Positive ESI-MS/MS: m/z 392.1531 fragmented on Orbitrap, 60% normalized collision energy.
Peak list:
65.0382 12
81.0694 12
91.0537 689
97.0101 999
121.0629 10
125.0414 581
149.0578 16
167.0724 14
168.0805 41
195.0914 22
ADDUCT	[M+H]+
DIAGNOSTIC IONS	91.0537 = benzyl/tropylium
FORMULA	C21H21N5OS
RDBE	14
GROUPS	amide; benzene ring; thiophene
SMILES	C(=O)(NC(CC)c1cccs1)c1nnn(Cc2ccccc2)c1-n1cccc1
